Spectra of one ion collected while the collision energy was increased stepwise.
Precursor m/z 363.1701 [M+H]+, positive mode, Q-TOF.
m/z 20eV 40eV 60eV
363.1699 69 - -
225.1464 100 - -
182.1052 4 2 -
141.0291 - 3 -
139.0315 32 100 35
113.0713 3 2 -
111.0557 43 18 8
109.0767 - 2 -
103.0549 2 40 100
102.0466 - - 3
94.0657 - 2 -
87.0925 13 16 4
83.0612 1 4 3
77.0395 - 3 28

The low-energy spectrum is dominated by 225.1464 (C9H17N6O+), the high-energy spectrum by 103.0549 (C8H7+).
Dominant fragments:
225.1464 C9H17N6O+; 139.0315 C8H8Cl+; 111.0557 C5H7N2O+; 103.0549 C8H7+; 87.0925 C4H11N2+; 77.0395 C6H5+
Suggest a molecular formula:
C17H23ClN6O
Annotated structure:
CC(c1ccccc1Cl)N1CCN(C(=O)c2cn(CCN)nn2)CC1
